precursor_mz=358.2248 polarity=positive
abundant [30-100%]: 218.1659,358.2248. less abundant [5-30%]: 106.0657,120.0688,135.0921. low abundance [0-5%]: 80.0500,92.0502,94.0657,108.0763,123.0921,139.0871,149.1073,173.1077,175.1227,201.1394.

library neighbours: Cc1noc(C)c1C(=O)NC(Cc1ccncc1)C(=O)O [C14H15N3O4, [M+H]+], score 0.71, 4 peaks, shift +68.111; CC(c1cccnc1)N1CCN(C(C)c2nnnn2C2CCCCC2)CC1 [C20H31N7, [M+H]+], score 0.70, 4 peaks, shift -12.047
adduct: [M+H]+
neutral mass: 357.2165
formula: C19H27N5O2
rdbe: 9
smiles: CN(C)c1cc(CN2CCCCC2c2nnc(C3CCCO3)o2)ccn1
instrument: Bruker timsTOF Pro 2
collision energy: 20/40/60 eV combined
ccs: 180.4
